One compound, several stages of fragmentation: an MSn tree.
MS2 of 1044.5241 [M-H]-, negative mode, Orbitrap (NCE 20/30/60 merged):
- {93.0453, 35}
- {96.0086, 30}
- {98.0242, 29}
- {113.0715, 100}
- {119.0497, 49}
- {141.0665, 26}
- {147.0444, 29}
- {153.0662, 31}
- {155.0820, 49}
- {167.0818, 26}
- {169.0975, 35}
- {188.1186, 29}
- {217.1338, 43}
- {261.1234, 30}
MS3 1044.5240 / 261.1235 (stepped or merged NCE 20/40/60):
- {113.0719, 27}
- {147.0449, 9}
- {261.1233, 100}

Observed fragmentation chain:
C50H70N13O12-, minus C36H53N11O9 gives C14H17N2O3-
Top-ranked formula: C50H71N13O12. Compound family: Organic acids and derivatives > Carboxylic acids and derivatives > Amino acids, peptides, and analogues. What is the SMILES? CCC(C)C(NC(=O)C(Cc1ccc(O)cc1)NC(=O)C(NC(=O)C(CCCN=C(N)N)NC(=O)C(N)CC(=O)O)C(C)C)C(=O)NC(Cc1cnc[nH]1)C(=O)N1CCCC1C(=O)NC(Cc1ccccc1)C(=O)O. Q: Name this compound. Angiotensin ii.
